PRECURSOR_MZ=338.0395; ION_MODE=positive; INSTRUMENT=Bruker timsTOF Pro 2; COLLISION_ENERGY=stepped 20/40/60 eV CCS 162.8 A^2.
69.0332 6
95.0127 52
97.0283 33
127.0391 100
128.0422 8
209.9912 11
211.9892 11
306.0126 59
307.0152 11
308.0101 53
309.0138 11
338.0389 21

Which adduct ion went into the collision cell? [M+H]+
Which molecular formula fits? C15H16BrNO3
Formula, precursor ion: C15H17BrNO3+
Q: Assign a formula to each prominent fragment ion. 306.0126 C14H13BrNO2+, 209.9912 C9H9BrN+, 127.0391 C6H7O3+, 97.0283 C5H5O2+, 95.0127 C5H3O2+, 69.0332 C4H5O+
2D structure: COC(=O)C1(C(=O)N2CCc3cccc(Br)c3C2)CC1
Library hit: methyl 1-(8-bromo-1,2,3,4-tetrahydroisoquinoline-2-carbonyl)cyclopropane-1-carboxylate
